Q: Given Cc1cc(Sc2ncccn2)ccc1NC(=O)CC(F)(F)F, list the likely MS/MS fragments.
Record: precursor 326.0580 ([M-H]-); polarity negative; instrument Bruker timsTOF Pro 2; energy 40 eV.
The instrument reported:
242.040 68
241.031 3
216.060 3
214.044 26
210.068 65
209.060 21
199.020 2
164.018 89
163.010 100
137.030 3
136.022 10
108.991 4
